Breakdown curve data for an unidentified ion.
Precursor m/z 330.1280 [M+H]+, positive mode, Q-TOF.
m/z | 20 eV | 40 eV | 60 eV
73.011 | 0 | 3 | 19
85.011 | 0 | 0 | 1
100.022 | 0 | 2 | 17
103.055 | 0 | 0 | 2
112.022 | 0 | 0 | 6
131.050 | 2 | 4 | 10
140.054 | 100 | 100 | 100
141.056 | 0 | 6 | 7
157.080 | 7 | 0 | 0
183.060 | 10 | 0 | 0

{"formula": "C17H19N3O2S", "smiles": "Cc1cnc(C(C)(C)NC(=O)NCc2cc3ccccc3o2)s1"}
